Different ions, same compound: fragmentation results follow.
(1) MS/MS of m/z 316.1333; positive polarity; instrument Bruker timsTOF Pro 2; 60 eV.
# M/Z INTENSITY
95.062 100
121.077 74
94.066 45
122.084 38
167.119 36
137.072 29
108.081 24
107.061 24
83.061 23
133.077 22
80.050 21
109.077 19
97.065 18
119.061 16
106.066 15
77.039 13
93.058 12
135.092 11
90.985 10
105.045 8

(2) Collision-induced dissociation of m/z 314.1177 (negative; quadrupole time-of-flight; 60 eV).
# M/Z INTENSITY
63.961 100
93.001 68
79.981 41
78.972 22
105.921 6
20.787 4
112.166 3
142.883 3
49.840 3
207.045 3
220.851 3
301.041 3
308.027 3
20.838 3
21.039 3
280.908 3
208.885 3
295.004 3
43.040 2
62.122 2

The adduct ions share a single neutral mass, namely 315.1260 from 316.1333 as [M+H]+, 315.1250 from 314.1177 as [M-H]-.
{"formula": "C13H21N3O4S", "fragments": "from the [M-H]- precursor, 93.001 C2H5O2S-; 79.981 H2NO2S-; 78.972 HNO2S-; 63.961 O2S-", "smiles": "Cn1nccc1C1OCCCC1CNS(=O)(=O)C1COC1", "name": "N-{[(2R,3S)-2-(1-methyl-1H-pyrazol-5-yl)oxan-3-yl]methyl}oxetane-3-sulfonamide"}
